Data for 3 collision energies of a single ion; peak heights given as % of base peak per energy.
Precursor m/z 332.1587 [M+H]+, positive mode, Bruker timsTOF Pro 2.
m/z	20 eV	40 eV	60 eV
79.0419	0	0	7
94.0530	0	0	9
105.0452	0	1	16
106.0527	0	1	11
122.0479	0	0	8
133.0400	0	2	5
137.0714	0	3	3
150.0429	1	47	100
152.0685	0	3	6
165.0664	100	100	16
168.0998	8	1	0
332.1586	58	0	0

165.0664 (C8H9N2O2+) dominates at low energy and 150.0429 (C7H6N2O2+) at high energy.
Question: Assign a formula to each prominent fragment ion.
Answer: 165.0664 C8H9N2O2+, 150.0429 C7H6N2O2+, 106.0527 C6H6N2+, 105.0452 C6H5N2+
Question: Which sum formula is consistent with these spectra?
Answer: C15H20F3N3O2
Question: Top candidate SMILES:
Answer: COc1ncc(C)cc1NC(=O)N1CCC(C(F)(F)F)C1(C)C
